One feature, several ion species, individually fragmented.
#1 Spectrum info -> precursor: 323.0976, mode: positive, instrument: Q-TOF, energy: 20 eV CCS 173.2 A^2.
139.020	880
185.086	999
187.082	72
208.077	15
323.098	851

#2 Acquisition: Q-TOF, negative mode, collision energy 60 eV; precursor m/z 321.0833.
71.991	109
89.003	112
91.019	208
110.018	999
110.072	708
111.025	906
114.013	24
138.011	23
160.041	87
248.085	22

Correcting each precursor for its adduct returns 322.0903 from 323.0976 as [M+H]+, 322.0906 from 321.0833 as [M-H]-.
{"formula": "C14H15FN4O2S", "fragments": "from the [M+H]+ precursor, 139.020 C7H4FO2+", "name": "3-fluoro-4-[4-(3-methyl-1,2,4-thiadiazol-5-yl)piperazine-1-carbonyl]phenol", "smiles": "Cc1nsc(N2CCN(C(=O)c3ccc(O)cc3F)CC2)n1"}
